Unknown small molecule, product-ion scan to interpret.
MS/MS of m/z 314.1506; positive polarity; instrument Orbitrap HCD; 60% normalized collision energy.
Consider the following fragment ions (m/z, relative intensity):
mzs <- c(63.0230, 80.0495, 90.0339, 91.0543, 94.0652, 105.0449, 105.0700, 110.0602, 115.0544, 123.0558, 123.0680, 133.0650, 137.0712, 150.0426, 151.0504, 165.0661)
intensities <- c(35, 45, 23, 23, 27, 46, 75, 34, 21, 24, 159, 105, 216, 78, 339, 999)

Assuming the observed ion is [M+H]+, M is 314.1506 - 1.0073 = 313.1433 Da.
Considering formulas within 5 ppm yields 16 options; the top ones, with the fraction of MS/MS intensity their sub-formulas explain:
C10H19N9OS 0.0 ppm, 37%
C14H20FN3O4 -1.5 ppm, 100%
C17H19N3O3 +2.2 ppm, 100%
Result: C17H19N3O3 (+2.2 ppm, RDBE 10). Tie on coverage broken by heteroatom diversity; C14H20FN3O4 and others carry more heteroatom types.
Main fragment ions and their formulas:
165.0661 C8H9N2O2+, loss of C9H11NO
151.0504 C7H7N2O2+, loss of C10H13NO
137.0712 C7H9N2O+, loss of C10H11NO2
133.0650 C9H9O+, loss of C8H11N3O2
123.0680 C7H9NO+, loss of C10H11N2O2
Formula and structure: C17H19N3O3; COc1cc(CNC(=O)NC2c3ccccc3CC2O)ccn1
